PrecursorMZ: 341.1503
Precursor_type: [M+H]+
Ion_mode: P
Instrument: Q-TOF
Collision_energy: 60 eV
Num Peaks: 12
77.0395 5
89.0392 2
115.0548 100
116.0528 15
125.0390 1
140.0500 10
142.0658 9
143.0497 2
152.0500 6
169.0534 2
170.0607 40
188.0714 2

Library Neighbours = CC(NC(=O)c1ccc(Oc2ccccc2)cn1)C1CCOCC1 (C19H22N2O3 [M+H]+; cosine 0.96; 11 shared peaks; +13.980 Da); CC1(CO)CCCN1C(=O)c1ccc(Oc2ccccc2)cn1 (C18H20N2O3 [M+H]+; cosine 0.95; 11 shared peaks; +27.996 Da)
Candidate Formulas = C11H22ClFN6O3 (+1.3 ppm), C19H20N2O4 (+2.1 ppm), C15H24F3O3P (+4.4 ppm), C8H21F4N6O2P (+9.0 ppm); 61 CHNOPSFCl formulas within 10 ppm
Formula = C19H20N2O4
Fragments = 170.0607 C11H8NO+, 152.0500 C11H6N+, 142.0658 C10H8N+, 140.0500 C10H6N+, 77.0395 C6H5+
Smiles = COC(=O)C1(C)CCCN1C(=O)c1ccc(Oc2ccccc2)cn1
